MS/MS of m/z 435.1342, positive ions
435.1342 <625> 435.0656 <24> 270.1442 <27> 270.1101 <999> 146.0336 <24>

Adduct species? [M+Na]+
Formula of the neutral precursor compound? C22H24N2O4S
The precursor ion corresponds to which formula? C22H24N2NaO4S+
Major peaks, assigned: 270.1101 C14H17NNaO3+
Candidate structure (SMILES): COc1ccccc1OCC(=O)N1CCC(Oc2nc3c(C)cccc3s2)CC1
MS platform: Orbitrap ID-X
Energy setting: merged NCE 20/30/60
